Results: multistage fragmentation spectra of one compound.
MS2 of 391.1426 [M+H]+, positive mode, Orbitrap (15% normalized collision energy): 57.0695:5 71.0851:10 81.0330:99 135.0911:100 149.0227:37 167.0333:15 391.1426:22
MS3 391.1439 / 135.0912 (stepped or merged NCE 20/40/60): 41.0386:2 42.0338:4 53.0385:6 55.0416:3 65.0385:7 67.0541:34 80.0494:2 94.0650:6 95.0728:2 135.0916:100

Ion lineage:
C18H23N4O4S+, minus C10H12N2O4S gives C8H11N2+
Formula: C18H22N4O4S
Smiles: n1c(CN(Cc2ccco2)S(=O)(=O)c2c(C)noc2C)c2c(n1C)CCC2
